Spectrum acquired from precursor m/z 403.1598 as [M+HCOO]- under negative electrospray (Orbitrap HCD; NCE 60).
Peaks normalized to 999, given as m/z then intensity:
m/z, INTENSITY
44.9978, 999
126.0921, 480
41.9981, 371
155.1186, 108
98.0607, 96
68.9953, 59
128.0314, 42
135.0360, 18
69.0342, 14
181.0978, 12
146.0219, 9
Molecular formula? C16H21F3N4O2. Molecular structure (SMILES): CCNC(=O)C1(CNC(=O)NCc2cnccc2C(F)(F)F)CCC1.
